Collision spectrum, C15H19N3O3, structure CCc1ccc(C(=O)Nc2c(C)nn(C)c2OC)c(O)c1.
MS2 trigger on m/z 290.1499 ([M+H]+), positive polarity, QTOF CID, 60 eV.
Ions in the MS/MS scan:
69.0458   30
70.0533   7
77.0394   58 <C6H5+>
82.0529   10 <C4H6N2+>
83.0607   29 <C4H7N2+>
86.0481   13
91.0547   35 <C7H7+>
93.0707   5 <C7H9+>
99.0800   6
103.0547   32 <C8H7+>
105.0343   5 <C7H5O+>
106.0420   9 <C5H4N3+>
110.0472   6 <C5H6N2O+>
110.0716   12 <C5H8N3+>
111.0554   18 <C5H7N2O+>
126.0666   15 <C5H8N3O+>
127.0750   100
134.0365   20 <C6H4N3O+>
142.0983   17 <C6H12N3O+>
149.0604   83 <C9H9O2+>
